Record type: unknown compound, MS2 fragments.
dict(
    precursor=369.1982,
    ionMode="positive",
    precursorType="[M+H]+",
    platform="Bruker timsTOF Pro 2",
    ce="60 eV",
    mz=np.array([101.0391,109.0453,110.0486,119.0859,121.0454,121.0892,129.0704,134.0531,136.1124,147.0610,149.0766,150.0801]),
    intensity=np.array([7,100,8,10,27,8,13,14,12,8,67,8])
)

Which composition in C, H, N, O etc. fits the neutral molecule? C22H25FN2O2
Proposed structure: Cc1cc(C)c(NC(=O)CNC(=O)C2(c3cccc(F)c3)CCC2)c(C)c1
